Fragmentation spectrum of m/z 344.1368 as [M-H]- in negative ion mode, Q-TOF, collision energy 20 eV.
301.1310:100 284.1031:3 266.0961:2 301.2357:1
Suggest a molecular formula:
C16H19N5O4
Precursor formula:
C16H18N5O4-
Give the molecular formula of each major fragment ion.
301.1310 C15H17N4O3-
List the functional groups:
amide, benzene ring, imidazole
Structure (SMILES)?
NC(=O)C(NC(=O)c1ccc2c(c1)[nH]c(=O)n2C1CCCC1)C(N)=O
